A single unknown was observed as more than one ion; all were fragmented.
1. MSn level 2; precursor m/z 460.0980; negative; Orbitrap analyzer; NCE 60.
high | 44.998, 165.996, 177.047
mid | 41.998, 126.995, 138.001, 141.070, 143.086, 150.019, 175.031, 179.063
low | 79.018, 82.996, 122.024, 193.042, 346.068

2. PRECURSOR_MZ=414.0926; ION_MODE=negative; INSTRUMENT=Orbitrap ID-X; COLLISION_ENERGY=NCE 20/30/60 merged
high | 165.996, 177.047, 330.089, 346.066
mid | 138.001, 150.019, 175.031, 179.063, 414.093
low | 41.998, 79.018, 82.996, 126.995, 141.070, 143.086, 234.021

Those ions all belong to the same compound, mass 415.0998 from 460.0980 as [M+HCOO]-, 415.0999 from 414.0926 as [M-H]-.
FORMULA: C22H22ClNO3S
FRAGMENTS: from the [M+HCOO]- precursor, 179.063 C11H12Cl-, 177.047 C11H10Cl-, 165.996 C7H4NO2S-, 150.019 C7H4NO3-, 138.001 C6H4NOS-
SMILES: C1CCC(C(=O)NCC(O)(c2ccsc2)c2ccco2)(c2ccc(Cl)cc2)C1
